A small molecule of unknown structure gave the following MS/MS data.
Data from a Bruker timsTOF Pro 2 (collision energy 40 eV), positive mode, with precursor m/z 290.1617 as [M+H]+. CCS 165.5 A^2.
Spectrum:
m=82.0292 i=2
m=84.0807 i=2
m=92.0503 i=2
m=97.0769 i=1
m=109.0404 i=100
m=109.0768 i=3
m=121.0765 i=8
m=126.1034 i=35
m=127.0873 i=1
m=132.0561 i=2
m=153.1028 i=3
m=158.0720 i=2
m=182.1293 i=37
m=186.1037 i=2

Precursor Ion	C14H20N5O2+
Formula	C14H19N5O2
Rdbe	8
Groups	amide, piperidine, pyrazole
Smiles	CCc1nc(C2CCCN(C(=O)c3cn[nH]c3C)C2)no1
